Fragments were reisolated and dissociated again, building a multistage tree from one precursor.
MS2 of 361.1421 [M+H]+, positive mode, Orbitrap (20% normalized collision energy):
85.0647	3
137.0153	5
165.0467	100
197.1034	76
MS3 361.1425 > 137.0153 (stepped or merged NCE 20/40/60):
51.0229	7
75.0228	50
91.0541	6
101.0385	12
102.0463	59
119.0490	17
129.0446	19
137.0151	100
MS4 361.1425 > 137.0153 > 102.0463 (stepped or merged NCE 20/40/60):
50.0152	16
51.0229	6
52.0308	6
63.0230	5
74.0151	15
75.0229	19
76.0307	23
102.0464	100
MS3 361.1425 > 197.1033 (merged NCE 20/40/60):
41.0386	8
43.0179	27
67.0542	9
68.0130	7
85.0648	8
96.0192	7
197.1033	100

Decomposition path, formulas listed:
C18H22ClN4O2+ -(C10H16N4O2)-> C8H6Cl+ -(Cl)-> C8H6+
C18H22ClN4O2+ -(C10H9Cl)-> C8H13N4O2+
{"formula": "C18H21ClN4O2", "name": "N-[1-(4-chlorophenyl)cyclobutyl]-1-[(3-methyloxetan-3-yl)methyl]-1H-1,2,3-triazole-4-carboxamide", "smiles": "c1cc(C2(NC(=O)c3cn(CC4(C)COC4)nn3)CCC2)ccc1Cl"}
